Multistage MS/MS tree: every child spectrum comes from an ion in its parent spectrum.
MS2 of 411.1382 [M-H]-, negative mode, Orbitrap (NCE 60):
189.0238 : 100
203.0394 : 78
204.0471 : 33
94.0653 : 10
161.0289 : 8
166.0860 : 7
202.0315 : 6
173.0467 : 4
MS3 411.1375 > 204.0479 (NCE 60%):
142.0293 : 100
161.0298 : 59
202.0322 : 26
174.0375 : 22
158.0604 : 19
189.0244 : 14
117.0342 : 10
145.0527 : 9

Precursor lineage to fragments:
C22H23N2O4S- -(C11H13NO3)-> C11H10NOS-
{"formula": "C22H24N2O4S", "smiles": "CCOC(=O)c1c(C)[nH]c(C(=O)CSc2cc(C)c3ccc(OC)cc3n2)c1C"}
